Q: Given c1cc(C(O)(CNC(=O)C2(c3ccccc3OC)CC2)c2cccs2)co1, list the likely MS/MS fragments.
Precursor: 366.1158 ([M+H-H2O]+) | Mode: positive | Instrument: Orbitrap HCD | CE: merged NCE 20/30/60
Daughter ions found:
Mass	Int.	label
91.054	84	C7H7+
107.049	6	C7H7O+
115.054	3	C9H7+
117.069	4	C9H9+
119.085	10	C9H11+
129.069	2	C10H9+
132.057	6	C9H8O+
147.080	100	C10H11O+
175.075	40	C11H11O2+
366.116	9	C21H20NO3S+
